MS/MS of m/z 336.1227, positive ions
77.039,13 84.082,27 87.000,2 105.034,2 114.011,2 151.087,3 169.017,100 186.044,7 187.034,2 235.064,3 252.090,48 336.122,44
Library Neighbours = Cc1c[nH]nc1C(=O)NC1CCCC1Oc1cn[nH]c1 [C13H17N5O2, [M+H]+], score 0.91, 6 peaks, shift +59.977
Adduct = [M+H]+
Formula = C15H18ClN5O2
Smiles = O=C(NC1CCCC1Oc1cn[nH]c1)c1[nH]nc(C2CC2)c1Cl
Name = 4-chloro-3-cyclopropyl-N-[(1S,2R)-2-(1H-pyrazol-4-yloxy)cyclopentyl]-1H-pyrazole-5-carboxamide
Instrument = Bruker timsTOF Pro 2
Collision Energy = 20/40/60 eV combined
Ccs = 179.5
